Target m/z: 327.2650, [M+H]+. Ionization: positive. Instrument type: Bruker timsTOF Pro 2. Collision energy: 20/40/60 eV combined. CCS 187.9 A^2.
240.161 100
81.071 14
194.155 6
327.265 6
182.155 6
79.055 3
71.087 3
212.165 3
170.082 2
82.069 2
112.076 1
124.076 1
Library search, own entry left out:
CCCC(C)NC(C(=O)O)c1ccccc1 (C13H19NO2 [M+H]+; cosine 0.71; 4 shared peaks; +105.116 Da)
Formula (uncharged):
C18H34N2O3
Ion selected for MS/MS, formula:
C18H35N2O3+
Annotate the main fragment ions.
240.161 C13H22NO3+, 194.155 C12H20NO+, 182.155 C11H20NO+, 81.071 C6H9+, 79.055 C6H7+
If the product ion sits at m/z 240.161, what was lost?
C5H13N
Annotated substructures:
amide
Best-matching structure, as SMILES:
N(CC(C)(C)C)C(=O)CC1(C(=O)NCC(C)(C)C)CCOCC1
